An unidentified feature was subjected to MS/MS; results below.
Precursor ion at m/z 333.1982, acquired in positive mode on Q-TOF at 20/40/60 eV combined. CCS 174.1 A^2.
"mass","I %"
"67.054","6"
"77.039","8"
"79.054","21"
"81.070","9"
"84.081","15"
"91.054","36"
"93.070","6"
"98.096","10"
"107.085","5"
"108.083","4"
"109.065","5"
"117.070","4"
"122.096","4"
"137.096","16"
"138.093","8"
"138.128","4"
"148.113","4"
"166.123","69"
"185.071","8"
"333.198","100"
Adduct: [M+H]+
Precursor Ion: C19H26FN2O2+
Formula: C19H25FN2O2
Groups: amide, secondary amine, benzene ring, aryl fluoride
Name: 2-[(4-fluorophenyl)methyl]-3-({4-oxaspiro[bicyclo[3.2.0]heptane-6,1'-cyclobutan]-7-yl}amino)propanamide
Smiles: C12CCOC1C1(CCC1)C2NCC(Cc1ccc(F)cc1)C(N)=O
